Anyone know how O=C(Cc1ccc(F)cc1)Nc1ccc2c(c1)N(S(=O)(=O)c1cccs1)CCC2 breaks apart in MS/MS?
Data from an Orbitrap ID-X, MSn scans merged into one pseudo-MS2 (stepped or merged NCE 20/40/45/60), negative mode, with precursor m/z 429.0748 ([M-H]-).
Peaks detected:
strong (>30%): 41.998 [CNO-] 82.996 [C4H3S-] 173.072 [C10H9N2O-] 429.075 [C21H18FN2O3S2-]
medium (5-30%): 109.045 [C7H6F-] 135.986 143.061 [C9H7N2-] 146.957 162.997 171.056 [C10H7N2O-] 272.037 282.117
